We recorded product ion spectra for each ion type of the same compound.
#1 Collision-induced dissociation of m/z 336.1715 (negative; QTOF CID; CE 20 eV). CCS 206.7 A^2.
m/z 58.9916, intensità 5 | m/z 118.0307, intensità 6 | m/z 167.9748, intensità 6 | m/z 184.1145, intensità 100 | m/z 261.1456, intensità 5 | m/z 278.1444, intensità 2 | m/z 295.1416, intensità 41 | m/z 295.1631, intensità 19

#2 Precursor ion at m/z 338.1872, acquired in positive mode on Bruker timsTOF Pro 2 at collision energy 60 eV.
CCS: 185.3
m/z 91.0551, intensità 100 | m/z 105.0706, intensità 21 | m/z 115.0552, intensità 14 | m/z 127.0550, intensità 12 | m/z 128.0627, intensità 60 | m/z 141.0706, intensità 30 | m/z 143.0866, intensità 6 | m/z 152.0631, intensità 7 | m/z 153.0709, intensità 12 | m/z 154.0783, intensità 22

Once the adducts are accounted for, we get 337.1788 from 336.1715 as [M-H]-; 337.1799 from 338.1872 as [M+H]+.
- Candidate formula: C20H23N3O2
- Dominant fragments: from the [M+H]+ precursor, 154.0783 C12H10+; 141.0706 C11H9+; 128.0627 C10H8+; 105.0706 C8H9+; 91.0551 C7H7+
- Proposed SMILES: CCc1onc(C)c1NC(=O)N1C2C=C(c3ccccc3)CC1CC2
- So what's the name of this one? N-(5-ethyl-3-methyl-1,2-oxazol-4-yl)-3-phenyl-8-azabicyclo[3.2.1]oct-2-ene-8-carboxamide
